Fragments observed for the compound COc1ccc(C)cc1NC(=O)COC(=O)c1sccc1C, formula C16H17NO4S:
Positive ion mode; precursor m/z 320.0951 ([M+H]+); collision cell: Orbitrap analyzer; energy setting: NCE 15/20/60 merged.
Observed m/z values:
(53.0384,0.031)
(97.0102,0.051)
(125.0053,1.000)
(183.0111,0.628)
